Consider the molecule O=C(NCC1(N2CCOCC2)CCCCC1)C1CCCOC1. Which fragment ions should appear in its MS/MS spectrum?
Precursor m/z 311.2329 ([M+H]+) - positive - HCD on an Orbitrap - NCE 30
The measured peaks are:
85.0648:59[C5H9O+] 88.0757:382[C4H10NO+] 95.0855:168[C7H11+] 98.0965:108[C6H12N+] 112.1121:290[C7H14N+] 113.0599:115[C6H9O2+] 126.1026:53 130.0864:497[C6H12NO2+] 131.0706:51 142.0865:32[C7H12NO2+] 152.0820:335 158.0968:99[C11H12N+] 160.1123:34[C11H14N+] 168.0812:127 186.0917:37 214.0873:23 224.1648:999[C13H22NO2+] 311.2331:185[C17H31N2O3+]
